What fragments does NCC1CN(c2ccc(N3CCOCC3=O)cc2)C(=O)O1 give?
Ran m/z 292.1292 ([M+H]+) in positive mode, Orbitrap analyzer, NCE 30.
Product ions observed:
- 44.0496 4
- 56.0495 100
- 130.0653 7
- 192.0899 2
- 193.0973 8
- 205.0973 72
- 219.1131 34
- 231.1131 44
- 237.0873 34
- 292.1296 30
